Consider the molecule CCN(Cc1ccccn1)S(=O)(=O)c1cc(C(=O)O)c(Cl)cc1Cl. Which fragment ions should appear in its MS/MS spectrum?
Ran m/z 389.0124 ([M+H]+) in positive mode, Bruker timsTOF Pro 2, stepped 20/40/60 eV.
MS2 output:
strong (>30%): 92.050 [C6H6N+] 93.058 [C6H7N+] 389.013 [C15H15Cl2N2O4S+]
medium (5-30%): 65.039 135.092 [C8H11N2+] 279.960 [C9H8Cl2NO3S+]
weak (<5%): 78.034 [C5H4N+] 107.061 [C6H7N2+] 118.065 [C8H8N+] 371.002 [C15H13Cl2N2O3S+]
Ion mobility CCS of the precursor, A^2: 183.7
